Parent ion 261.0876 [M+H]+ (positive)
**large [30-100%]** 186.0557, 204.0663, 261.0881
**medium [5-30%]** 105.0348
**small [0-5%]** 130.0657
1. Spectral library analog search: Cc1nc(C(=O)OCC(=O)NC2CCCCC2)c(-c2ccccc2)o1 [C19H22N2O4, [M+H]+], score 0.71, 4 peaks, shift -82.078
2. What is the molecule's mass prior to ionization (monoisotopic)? 260.0797
3. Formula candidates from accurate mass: C13H18ClFS (+0.6 ppm), C7H18Cl2N4O2 (-1.4 ppm), C13H12N2O4 (+2.4 ppm), C9H18ClFO5 (-9.1 ppm), C8H18F2N2OS2 (-9.8 ppm); 29 CHNOPSFCl formulas within 10 ppm
4. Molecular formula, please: C13H12N2O4
5. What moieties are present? ester; amide; benzene ring
6. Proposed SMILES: Cc1noc(-c2ccccc2)c1C(=O)OCC(N)=O
7. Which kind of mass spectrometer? Bruker timsTOF Pro 2
8. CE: 20 eV
9. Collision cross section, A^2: 156.7
